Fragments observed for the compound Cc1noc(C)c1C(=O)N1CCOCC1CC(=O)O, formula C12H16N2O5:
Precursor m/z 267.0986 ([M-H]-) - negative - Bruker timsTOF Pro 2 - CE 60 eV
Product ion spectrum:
| mz | Intensity |
| ---: | ---: |
| 135.057 | 18 |
| 121.040 | 100 |
| 119.024 | 6 |
| 109.041 | 18 |
| 108.046 | 5 |
| 106.017 | 6 |
| 96.046 | 94 |
| 95.024 | 6 |
| 94.031 | 87 |
| 93.046 | 7 |
| 91.029 | 4 |
| 82.030 | 34 |
| 81.023 | 17 |
| 78.034 | 15 |
| 69.035 | 18 |
| 65.999 | 74 |
CCS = 160.5
